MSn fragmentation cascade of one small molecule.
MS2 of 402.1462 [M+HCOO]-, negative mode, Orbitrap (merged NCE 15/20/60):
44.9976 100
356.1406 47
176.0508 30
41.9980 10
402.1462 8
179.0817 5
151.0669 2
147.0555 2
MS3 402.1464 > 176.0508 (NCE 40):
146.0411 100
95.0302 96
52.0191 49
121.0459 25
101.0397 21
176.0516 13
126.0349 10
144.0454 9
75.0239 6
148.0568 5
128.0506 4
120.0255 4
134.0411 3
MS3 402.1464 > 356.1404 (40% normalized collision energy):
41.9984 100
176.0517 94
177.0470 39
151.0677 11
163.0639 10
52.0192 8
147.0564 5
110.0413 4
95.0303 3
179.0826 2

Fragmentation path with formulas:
C20H21FN3O5- -(CH2O2)-> C19H19FN3O3-
1. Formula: C19H20FN3O3
2. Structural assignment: COc1ccccc1CNC(=O)NC1CC(=O)N(c2cccc(F)c2)C1
